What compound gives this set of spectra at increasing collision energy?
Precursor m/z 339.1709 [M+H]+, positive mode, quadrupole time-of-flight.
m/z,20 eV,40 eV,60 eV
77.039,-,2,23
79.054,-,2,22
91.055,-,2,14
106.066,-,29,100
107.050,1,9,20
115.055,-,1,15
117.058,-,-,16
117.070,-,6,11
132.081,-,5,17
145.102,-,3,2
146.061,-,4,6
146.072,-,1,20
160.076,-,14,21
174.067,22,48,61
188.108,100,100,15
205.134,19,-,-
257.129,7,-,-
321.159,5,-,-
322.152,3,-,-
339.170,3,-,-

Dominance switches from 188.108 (C12H14NO+) to 106.066 (C7H8N+) across the collision energy range.
{"formula": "C20H22N2O3", "smiles": "O=C(Cc1ccccc1O)NCc1cccc(NC(=O)C2CCC2)c1"}
